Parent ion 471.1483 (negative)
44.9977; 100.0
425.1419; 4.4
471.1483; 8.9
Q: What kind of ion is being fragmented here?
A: [M+HCOO]-
Q: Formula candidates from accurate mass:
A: C24H26O5S (0.0 ppm), C19H21F3N4O4 (-3.3 ppm), C11H22F4N6O7 (+3.5 ppm), C13H28ClN8O2PS (+4.4 ppm); 101 CHNOPSFCl formulas within 5 ppm
Q: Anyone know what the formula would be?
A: C24H26O5S
Q: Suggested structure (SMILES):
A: C1(c2ccc(C)c(Cc3ccc(-c4ccccc4)s3)c2)OC(CO)C(O)C(O)C1O
Q: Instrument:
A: Orbitrap ID-X
Q: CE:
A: stepped or merged NCE 15/20/60
